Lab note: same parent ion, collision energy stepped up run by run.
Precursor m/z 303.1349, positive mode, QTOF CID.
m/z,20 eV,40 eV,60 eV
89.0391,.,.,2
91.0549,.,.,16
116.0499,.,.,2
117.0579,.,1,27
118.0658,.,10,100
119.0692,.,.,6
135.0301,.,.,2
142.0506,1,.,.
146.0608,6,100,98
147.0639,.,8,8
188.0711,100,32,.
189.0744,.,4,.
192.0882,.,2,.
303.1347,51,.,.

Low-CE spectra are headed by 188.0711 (C11H10NO2+); high-CE spectra are headed by 118.0658 (C8H8N+).
Adduct	[M+H]+
Fragments	188.0711 C11H10NO2+; 146.0608 C9H8NO+; 118.0658 C8H8N+; 117.0579 C8H7N+; 91.0549 C7H7+
Formula	C16H18N2O4
Smiles	c12cc(C(=O)N3CCC(C(=O)O)C3)ccc1N(C(C)=O)CC2
Name	1-(1-acetyl-2,3-dihydro-1H-indole-5-carbonyl)pyrrolidine-3-carboxylic acid
